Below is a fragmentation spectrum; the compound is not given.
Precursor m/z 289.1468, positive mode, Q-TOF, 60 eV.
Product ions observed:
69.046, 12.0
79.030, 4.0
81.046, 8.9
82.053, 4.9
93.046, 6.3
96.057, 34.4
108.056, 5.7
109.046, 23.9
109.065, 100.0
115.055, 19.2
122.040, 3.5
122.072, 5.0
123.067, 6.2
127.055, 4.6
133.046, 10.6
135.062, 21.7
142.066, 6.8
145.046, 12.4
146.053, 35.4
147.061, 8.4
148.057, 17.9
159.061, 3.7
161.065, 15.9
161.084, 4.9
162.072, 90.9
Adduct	[M+H]+
Formula	C15H17FN4O
Smiles	Nc1ccnc(CN2CC(O)CC2c2ccc(F)cc2)n1
